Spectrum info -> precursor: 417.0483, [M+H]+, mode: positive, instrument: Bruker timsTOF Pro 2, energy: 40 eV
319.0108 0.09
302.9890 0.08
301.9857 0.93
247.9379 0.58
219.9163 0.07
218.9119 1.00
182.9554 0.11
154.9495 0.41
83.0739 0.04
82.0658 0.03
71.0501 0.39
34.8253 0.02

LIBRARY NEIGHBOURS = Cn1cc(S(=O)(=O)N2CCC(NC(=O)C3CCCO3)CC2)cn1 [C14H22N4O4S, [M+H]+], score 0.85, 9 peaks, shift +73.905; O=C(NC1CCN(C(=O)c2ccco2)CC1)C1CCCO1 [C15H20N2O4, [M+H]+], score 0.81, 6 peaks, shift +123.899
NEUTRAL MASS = 416.0405
FORMULA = C16H21BrN2O4S
FRAGMENTS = 301.9857 C11H13BrNO2S+; 247.9379 C7H7BrNO2S+; 218.9119 C6H4BrO2S+
GROUPS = amide, sulfonamide, benzene ring, piperidine, aryl bromide
SMILES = O=C(NC1CCCN(S(=O)(=O)c2ccc(Br)cc2)C1)C1CCCO1
